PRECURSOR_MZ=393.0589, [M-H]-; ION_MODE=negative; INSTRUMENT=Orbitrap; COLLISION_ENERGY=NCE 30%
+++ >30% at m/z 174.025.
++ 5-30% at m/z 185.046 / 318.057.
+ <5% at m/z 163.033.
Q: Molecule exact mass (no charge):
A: 394.0671
Q: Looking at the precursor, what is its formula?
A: C18H13N6OS2-
Q: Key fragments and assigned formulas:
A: 174.025 C9H6N2S-
Q: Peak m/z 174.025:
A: C9H6N2S-
Q: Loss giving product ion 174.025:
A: C9H7N4OS
Q: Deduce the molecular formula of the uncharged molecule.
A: C18H14N6OS2
Q: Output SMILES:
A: c1ccc(-c2csc(NC(=O)c3ccc(-n4nnnc4SC)cc3)n2)cc1
